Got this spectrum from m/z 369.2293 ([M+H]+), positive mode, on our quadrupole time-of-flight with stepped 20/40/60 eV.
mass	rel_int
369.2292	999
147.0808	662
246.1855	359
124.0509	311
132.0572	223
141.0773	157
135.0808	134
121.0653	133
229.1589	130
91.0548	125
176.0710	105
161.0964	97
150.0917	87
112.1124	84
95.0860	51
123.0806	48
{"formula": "C21H28N4O2", "smiles": "COc1ccc2c(c1)CN(C(=O)Nc1ccn(C)n1)C(C1CCCCC1)C2"}
